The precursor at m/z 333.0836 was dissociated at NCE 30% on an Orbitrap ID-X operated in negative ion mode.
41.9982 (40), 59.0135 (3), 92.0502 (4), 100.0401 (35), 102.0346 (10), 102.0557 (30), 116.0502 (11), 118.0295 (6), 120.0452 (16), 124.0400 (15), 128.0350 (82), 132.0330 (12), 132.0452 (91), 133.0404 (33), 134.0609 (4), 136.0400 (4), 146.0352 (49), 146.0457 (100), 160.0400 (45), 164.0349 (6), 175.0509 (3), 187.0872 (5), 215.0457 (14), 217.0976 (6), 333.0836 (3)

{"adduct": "[M-H]-", "formula": "C14H14N4O6", "diagnostic_ions": "59.0135 = acetate or sugar cross-ring ion, 41.9982 = cyanate", "groups": "carboxylic acid; amide; benzene ring", "smiles": "O=C(O)CCC(NC(=O)Cn1nnc2ccccc2c1=O)C(=O)O"}
